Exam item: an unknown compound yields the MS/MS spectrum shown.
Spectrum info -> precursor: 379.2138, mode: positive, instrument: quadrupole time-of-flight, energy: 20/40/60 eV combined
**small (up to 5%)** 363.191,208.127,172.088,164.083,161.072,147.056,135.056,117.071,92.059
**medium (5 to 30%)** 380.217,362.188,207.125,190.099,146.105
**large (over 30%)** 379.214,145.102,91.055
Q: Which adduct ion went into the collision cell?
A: [M+H]+
Q: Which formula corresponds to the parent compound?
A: C22H26N4O2
Q: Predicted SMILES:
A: C1CCC(C(=O)N2CCN(c3ncccc3C(N)=O)CC2)(c2ccccc2)C1
